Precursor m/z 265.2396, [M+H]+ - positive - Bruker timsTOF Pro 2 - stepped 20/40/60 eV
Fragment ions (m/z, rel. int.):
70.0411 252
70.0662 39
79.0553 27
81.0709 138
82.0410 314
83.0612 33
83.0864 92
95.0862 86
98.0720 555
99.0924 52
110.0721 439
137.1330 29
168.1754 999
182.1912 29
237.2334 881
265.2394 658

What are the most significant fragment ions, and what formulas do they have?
168.1754 C11H22N+; 110.0721 C5H8N3+; 98.0720 C4H8N3+; 82.0410 C3H4N3+; 70.0411 C2H4N3+
Formula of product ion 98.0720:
C4H8N3+
Deduce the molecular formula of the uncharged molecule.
C15H28N4
Proposed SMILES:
CCn1nncc1CNCC1CCC(C(C)C)CC1
What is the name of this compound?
[(1-ethyl-1H-1,2,3-triazol-5-yl)methyl]({[4-(propan-2-yl)cyclohexyl]methyl})amine
